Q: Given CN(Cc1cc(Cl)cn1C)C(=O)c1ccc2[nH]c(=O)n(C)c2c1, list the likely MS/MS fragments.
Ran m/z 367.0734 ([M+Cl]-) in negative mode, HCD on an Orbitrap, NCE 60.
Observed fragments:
146.0476;56% | 149.0351;17% | 202.0612;100% C10H8N3O2-
